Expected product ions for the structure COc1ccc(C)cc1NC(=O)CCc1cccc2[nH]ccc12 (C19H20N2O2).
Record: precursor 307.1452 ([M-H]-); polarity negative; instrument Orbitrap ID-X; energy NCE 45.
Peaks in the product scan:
41.0027 10 C2HO-
121.0525 100 C7H7NO-
122.0603 79 C7H8NO-
136.0759 19 C8H10NO-
148.0397 6 C8H6NO2-
170.0602 90 C11H8NO-
184.0757 13
307.1432 6 C19H19N2O2-
